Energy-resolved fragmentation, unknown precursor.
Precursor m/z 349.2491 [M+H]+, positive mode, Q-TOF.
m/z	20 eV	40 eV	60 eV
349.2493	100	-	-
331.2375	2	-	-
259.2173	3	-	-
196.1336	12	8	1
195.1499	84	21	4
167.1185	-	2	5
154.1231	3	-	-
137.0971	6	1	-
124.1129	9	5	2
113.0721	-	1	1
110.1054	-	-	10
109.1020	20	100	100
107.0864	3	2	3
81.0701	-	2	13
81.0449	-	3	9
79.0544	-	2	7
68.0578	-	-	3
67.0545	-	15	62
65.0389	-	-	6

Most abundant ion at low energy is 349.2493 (C20H33N2O3+); at high energy it is 109.1020 (C8H13+).
FRAGMENTS	196.1336 C11H18NO2+; 195.1499 C11H19N2O+; 109.1020 C8H13+; 81.0701 C6H9+; 67.0545 C5H7+
FORMULA	C20H32N2O3
SMILES	C(=O)(NCC1CC2(CCC2)CN1C(=O)COC)C12CCCC1CCC2
